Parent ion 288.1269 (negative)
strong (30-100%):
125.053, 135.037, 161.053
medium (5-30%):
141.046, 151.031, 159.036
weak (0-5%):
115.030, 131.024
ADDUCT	[M-H]-
FORMULA	C14H16FN5O
SMILES	N1(Cc2n[nH]c(CC)n2)CCC(=O)Nc2cc(F)ccc21
INSTRUMENT	Bruker timsTOF Pro 2
COLLISION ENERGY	60 eV
CCS	168.2
